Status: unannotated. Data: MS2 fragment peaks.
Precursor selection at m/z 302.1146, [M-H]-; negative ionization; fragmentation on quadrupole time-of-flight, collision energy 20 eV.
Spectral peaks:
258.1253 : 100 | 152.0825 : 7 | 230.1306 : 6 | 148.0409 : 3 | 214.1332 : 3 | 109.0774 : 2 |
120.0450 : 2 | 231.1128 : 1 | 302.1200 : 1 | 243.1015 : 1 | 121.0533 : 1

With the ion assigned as [M-H]-, the free molecule has mass 302.1146 + 1.0073 = 303.1219.
For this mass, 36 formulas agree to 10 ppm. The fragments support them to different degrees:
C15H17N3O4 -0.1 ppm, 90%
C7H19ClFN7O3 -1.0 ppm, 89%
C12H21ClF3NO2 +1.9 ppm, 86%
Fragment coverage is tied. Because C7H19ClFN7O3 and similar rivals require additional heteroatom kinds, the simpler C15H17N3O4 is chosen (-0.1 ppm; RDBE 9).
Peak-by-peak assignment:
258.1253 C14H16N3O2-, loss of carbon dioxide (CO2)
230.1306 C13H16N3O-, loss of C2O3
152.0825 C7H10N3O-, loss of C8H6O3
Identity: 5-(3-ethyl-1-methyl-1H-pyrazole-4-carbonyl)-4H,5H,6H,7H-furo[3,2-c]pyridine-4-carboxylic acid, C15H17N3O4, structure CCc1nn(C)cc1C(=O)N1CCc2occc2C1C(=O)O.
